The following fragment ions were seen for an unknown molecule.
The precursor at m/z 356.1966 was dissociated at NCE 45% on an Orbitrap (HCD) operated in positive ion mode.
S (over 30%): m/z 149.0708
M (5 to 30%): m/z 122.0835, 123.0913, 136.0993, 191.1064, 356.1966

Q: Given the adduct [M+H]+, what is the neutral mass? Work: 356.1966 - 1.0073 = 355.1893 Da.
Candidate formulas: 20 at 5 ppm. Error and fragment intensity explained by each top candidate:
C20H25N3O3 -0.8 ppm, 100%
C15H26ClN7O +1.7 ppm, 100%
C14H26N7O2P +2.2 ppm, 100%
C13H25N9OS -2.7 ppm, 100%
Result: C20H25N3O3 (-0.8 ppm, RDBE 10). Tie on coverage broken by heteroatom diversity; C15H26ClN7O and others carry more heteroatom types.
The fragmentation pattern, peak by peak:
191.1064 C12H15O2+, loss of C8H11N3O
149.0708 C8H9N2O+, loss of C12H17NO2
123.0913 C7H11N2+, loss of C13H15NO3
122.0835 C7H10N2+, loss of C13H16NO3
Assign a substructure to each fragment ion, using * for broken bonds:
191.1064 *CCCC(*)c1ccc(OC)cc1OC
149.0708 *C(=O)c1cnc2n1CCCC2
123.0913 *c1cnc2n1CCCC2
122.0835 *c1cnc2n1CCCC2
Formula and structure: C20H25N3O3; COc1ccc(C2CCCN2C(=O)c2cnc3n2CCCC3)c(OC)c1
